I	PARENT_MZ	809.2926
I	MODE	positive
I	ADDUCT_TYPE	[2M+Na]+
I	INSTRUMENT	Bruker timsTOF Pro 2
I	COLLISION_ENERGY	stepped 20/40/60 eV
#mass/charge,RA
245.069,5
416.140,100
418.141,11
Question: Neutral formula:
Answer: C22H23N3O2S
Question: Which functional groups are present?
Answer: amide; thioether; benzene ring; pyrimidine
Question: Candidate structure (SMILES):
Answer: O=C(CSc1nc2ccccc2c(=O)n1-c1ccccc1)NC1CCCCC1
Question: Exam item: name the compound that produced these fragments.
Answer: N-cyclohexyl-2-[(4-oxo-3-phenyl-3,4-dihydroquinazolin-2-yl)sulfanyl]acetamide
